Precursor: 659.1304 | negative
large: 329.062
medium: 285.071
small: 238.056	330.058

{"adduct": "[2M-H]-", "formula": "C13H15FN2O5S", "name": "1-[4-fluoro-3-(methylsulfamoyl)benzoyl]pyrrolidine-3-carboxylic acid", "smiles": "CNS(=O)(=O)c1cc(C(=O)N2CCC(C(=O)O)C2)ccc1F", "instrument": "Bruker timsTOF Pro 2", "collision_energy": "40 eV", "ccs": "225.5"}
